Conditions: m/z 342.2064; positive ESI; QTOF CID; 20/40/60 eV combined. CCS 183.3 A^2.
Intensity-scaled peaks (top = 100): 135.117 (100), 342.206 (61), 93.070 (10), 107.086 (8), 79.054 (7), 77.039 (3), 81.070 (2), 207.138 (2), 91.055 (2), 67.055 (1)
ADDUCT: [M+H]+
FORMULA: C21H27NO3
SMILES: O=C(N1CCOC(c2cccc(O)c2)C1)C12CC3CC(CC(C3)C1)C2
